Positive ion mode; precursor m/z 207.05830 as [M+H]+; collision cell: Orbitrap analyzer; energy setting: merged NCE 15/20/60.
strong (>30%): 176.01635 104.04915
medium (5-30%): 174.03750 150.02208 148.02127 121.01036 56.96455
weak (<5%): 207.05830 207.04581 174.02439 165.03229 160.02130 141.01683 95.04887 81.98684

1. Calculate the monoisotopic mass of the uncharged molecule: 206.0514
2. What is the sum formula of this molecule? C10H10N2OS
3. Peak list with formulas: 176.01635 C9H6NOS+; 148.02127 C8H6NS+
4. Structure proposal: CNC(=O)c1sccc1-n1cccc1
